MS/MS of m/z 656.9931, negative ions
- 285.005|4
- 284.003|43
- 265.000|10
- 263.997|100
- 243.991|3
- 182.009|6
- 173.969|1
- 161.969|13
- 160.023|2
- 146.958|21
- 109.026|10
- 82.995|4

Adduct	[2M-H]-
Formula	C10H10F3NO4S2
Smiles	O=C(O)C1(C(F)(F)F)CCN(S(=O)(=O)c2cccs2)C1
Instrument	Bruker timsTOF Pro 2
Collision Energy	60 eV
Ccs	228.0
